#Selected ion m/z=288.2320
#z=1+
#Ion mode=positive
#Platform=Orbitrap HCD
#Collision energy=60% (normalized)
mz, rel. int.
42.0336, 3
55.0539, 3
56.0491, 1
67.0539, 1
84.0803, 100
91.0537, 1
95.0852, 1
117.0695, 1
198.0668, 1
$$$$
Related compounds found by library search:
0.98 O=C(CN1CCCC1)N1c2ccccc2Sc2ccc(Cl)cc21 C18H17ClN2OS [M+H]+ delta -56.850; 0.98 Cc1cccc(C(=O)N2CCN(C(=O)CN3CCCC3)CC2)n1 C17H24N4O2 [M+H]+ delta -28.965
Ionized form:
[M+H]+
Possible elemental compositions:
C19H29NO (-0.7 ppm), C16H30FNO2 (-4.6 ppm), C12H26FN7 (+4.7 ppm)
Deduce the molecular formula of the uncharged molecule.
C19H29NO
Precursor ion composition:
C19H30NO+
Peak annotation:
84.0803 C5H10N+, 55.0539 C4H7+, 42.0336 C2H4N+
Name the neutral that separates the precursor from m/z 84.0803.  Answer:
C14H20O
Molecule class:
Organonitrogen compounds / Amines
Q: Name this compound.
PROCYCLIDINE
Proposed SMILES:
OC(CCN1CCCC1)(c1ccccc1)C1CCCCC1
